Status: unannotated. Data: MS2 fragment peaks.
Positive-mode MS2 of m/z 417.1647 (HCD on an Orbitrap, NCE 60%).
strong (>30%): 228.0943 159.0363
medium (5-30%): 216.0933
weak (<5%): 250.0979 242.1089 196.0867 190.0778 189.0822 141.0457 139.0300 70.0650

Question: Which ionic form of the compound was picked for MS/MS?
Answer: [M+H]+
Question: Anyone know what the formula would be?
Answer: C20H19F3N6O
Question: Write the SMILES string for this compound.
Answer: Cn1cc(C(=O)N2CCN(c3ncnc(-c4ccccc4)c3F)CC2)c(C(F)F)n1
